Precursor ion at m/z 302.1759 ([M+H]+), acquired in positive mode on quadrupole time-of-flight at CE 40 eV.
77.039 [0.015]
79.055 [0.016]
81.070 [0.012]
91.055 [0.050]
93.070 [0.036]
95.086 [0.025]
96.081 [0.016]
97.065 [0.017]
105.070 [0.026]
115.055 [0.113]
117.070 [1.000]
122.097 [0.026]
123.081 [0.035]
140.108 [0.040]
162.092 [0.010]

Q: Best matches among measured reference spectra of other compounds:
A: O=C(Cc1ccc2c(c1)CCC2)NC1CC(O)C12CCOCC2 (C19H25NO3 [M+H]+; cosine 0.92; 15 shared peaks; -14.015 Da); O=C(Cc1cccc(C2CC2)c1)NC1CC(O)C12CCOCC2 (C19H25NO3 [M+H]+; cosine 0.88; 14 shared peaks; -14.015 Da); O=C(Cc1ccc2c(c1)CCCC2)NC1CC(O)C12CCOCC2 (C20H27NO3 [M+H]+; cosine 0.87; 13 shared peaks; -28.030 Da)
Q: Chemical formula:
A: C18H23NO3
Q: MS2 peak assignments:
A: 140.108 C8H14NO+; 123.081 C8H11O+; 117.070 C9H9+; 115.055 C9H7+; 93.070 C7H9+; 91.055 C7H7+
Q: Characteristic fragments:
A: 91.055 = benzyl/tropylium
Q: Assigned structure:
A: c1ccc2c(c1)CC(C(=O)NC1CC(O)C13CCOCC3)C2
